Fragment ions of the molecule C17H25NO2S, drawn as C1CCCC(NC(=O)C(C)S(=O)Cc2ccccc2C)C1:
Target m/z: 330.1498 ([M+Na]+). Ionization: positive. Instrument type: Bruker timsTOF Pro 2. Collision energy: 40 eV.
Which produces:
95.0337  0.04 C3H6NNaO+, 96.0419  0.08 C3H7NNaO+, 120.0789  0.48 C6H11NNa+, 136.0747  0.06 C8H10NO+, 148.0734  0.05 C7H11NNaO+, 148.0810  0.04 C6H14NOS+, 149.0820  0.04 C7H12NNaO+, 162.0908  0.03, 176.1043  0.08 C9H15NNaO+, 177.1124  1.00 C9H16NNaO+, 195.1236  0.03, 225.0807  0.50 C11H15NO2S+
CCS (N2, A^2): 185.5
